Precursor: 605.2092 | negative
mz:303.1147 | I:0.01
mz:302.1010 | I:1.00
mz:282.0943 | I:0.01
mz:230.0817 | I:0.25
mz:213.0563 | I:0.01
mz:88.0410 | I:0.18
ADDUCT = [2M-H]-
FORMULA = C14H16F3NO3
FRAGMENTS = 302.1010 C14H15F3NO3-; 88.0410 C3H6NO2-
SMILES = CC(CC(=O)NCCC(=O)O)c1ccc(C(F)(F)F)cc1
INSTRUMENT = Bruker timsTOF Pro 2
COLLISION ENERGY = 40 eV
CCS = 235.6
